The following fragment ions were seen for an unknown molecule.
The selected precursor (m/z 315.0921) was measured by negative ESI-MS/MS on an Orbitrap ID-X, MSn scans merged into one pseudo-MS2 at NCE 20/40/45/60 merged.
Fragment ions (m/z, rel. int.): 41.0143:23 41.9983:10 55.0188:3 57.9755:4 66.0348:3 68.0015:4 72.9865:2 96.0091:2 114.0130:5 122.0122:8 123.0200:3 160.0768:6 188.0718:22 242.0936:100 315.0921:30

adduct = [M-H]-
formula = C15H16N4O2S
smiles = Cc1nnc(NC(=O)C2CC(=O)N(Cc3ccccc3)C2)s1
